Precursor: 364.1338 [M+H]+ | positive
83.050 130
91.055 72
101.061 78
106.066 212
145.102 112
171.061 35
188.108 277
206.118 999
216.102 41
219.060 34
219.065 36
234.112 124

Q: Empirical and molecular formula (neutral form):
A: C19H19F2NO4
Q: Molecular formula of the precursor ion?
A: C19H20F2NO4+
Q: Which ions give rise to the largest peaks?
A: 234.112 C13H16NO3+; 219.065 C12H11O4+; 216.102 C13H14NO2+; 101.061 C5H9O2+; 83.050 C5H7O+
Q: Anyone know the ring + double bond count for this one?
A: 10
Q: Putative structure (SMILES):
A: CC(CNC(=O)C(Oc1ccc(F)c(F)c1)c1ccccc1)CC(=O)O
Q: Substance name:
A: 4-[2-(3,4-difluorophenoxy)-2-phenylacetamido]-3-methylbutanoic acid
Q: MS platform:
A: Bruker timsTOF Pro 2
Q: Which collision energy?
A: stepped 20/40/60 eV
Q: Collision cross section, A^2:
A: 184.8
